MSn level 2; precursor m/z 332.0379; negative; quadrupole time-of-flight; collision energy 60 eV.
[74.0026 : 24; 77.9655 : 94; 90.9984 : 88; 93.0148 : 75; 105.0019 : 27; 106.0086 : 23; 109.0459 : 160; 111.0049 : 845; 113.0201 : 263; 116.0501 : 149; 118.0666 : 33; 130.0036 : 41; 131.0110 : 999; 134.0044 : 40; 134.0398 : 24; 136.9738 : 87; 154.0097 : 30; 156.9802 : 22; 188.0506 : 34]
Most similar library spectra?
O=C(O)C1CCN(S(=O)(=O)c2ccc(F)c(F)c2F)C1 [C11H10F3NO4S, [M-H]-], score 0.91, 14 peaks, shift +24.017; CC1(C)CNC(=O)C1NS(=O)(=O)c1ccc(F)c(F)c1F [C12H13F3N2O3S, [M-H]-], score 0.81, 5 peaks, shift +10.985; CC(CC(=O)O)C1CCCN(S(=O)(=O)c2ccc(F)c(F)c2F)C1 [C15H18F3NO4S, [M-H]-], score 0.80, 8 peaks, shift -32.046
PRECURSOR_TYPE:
[M-H]-
MolecularFormula:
C14H11F4NO2S
Can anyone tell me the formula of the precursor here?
C14H10F4NO2S-
Propose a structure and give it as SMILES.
O=S(=O)(NCCc1ccccc1F)c1ccc(F)c(F)c1F
